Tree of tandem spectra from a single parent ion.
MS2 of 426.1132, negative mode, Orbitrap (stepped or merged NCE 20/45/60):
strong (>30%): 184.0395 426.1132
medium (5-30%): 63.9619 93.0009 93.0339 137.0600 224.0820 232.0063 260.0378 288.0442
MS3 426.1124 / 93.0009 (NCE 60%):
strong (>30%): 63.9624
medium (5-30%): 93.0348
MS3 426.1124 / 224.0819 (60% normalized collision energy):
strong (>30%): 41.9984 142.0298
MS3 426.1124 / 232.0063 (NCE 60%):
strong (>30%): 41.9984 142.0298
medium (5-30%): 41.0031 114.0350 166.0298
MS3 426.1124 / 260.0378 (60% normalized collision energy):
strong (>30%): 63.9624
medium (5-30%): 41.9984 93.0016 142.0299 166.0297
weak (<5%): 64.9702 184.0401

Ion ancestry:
C21H20N3O5S-, minus C19H15N3O3 gives C2H5O2S-
- Name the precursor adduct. [M-H]-
- Which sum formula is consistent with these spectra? C21H21N3O5S
- Structure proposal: CCS(=O)(=O)c1ccc(-c2ccc(NC(=O)c3c(OC)cccc3OC)cc2)nn1
- Name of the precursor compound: N-(4-(6-(ethylsulfonyl)pyridazin-3-yl)phenyl)-2,6-dimethoxybenzamide
